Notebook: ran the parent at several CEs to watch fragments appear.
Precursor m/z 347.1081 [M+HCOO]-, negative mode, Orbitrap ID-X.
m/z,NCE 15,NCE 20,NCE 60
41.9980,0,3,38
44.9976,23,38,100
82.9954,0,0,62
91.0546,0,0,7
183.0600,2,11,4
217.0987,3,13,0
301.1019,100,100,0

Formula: C16H18N2O2S
Smiles: O=C(Cc1ccccc1)NCCCNC(=O)c1cccs1
